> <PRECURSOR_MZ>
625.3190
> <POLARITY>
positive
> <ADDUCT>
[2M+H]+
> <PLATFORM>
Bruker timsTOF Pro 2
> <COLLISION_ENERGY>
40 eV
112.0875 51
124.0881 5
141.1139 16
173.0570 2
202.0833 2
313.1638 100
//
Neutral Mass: 312.1562
Formula: C15H19F3N4
Fragments: 313.1638 C15H20F3N4+; 141.1139 C6H13N4+; 124.0881 C6H10N3+; 112.0875 C5H10N3+
Smiles: CCc1nnc(CNC(C)c2ccccc2C(F)(F)F)n1C
